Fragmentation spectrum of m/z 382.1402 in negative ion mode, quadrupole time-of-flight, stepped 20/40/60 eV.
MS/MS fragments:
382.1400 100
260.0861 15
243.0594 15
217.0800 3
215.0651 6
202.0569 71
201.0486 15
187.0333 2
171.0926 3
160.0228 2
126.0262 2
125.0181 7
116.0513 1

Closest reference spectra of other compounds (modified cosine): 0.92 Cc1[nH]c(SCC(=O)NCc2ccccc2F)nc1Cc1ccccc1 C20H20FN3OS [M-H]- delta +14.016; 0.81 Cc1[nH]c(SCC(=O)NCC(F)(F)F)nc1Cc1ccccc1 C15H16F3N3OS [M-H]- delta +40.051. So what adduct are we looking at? [M-H]-. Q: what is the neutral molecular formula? C21H22FN3OS. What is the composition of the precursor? C21H21FN3OS-. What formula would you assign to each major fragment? 260.0861 C13H14N3OS-; 243.0594 C13H11N2OS-; 215.0651 C12H11N2S-; 202.0569 C11H10N2S-; 201.0486 C11H9N2S-; 171.0926 C11H11N2-; 125.0181 C5H5N2S-. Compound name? 2-[(4-benzyl-5-methyl-1H-imidazol-2-yl)sulfanyl]-N-[2-(2-fluorophenyl)ethyl]acetamide. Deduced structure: Cc1[nH]c(SCC(=O)NCCc2ccccc2F)nc1Cc1ccccc1.
